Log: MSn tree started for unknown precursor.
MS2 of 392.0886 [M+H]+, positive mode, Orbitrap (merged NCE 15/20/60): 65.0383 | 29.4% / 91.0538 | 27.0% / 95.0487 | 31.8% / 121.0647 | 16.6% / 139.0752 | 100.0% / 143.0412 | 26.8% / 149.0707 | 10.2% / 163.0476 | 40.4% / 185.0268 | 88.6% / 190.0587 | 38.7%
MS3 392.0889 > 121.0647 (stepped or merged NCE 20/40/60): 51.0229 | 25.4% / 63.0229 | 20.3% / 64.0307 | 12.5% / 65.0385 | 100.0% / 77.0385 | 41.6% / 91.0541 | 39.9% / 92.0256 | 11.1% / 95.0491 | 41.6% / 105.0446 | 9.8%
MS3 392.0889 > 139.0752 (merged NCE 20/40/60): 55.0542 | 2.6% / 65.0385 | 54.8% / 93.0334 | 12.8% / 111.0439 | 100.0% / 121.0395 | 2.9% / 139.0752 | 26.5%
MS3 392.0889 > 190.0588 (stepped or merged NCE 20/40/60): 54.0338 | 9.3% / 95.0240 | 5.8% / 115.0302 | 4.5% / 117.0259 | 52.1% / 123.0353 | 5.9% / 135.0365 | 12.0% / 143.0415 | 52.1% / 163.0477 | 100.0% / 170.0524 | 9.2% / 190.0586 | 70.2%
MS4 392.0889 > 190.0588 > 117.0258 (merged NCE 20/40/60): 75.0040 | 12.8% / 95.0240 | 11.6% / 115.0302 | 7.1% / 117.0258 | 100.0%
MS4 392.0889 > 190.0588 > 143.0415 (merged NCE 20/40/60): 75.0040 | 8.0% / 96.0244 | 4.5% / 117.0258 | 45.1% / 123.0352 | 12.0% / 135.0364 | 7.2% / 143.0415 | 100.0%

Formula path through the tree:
C15H17F3N3O4S+ -(C7H8F3N3O3S)-> C8H9O+
C15H17F3N3O4S+ -(C8H10O4S)-> C7H7F3N3+ -(C3H4FN)-> C4H3F2N2+
C15H17F3N3O4S+ -(C8H10O4S)-> C7H7F3N3+ -(CH2FN)-> C6H5F2N2+
- MolecularFormula: C15H16F3N3O4S
- Best-matching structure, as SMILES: CCOc1cccc(S(=O)(=O)NC(=O)C(C)n2ccc(C(F)(F)F)n2)c1
